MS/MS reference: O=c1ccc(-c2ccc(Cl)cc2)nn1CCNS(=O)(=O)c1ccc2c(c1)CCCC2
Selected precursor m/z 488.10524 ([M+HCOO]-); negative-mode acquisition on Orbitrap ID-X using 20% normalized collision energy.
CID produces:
S >30%: 442.09943,205.01634. M 5-30%: 219.03206.
